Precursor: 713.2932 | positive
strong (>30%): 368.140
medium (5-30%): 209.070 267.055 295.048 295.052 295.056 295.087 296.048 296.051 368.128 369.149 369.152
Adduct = [2M+Na]+
Formula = C18H23N3O2S
Precursor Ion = C36H46N6NaO4S2+
Fragments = 368.140 C18H23N3NaO2S+
Groups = amide, thioether, benzene ring, pyrimidine
Smiles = Cc1c(-c2ccccc2)[nH]c(SC(C)C(=O)N(C)C(C)C)nc1=O
Instrument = Bruker timsTOF Pro 2
Collision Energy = 60 eV
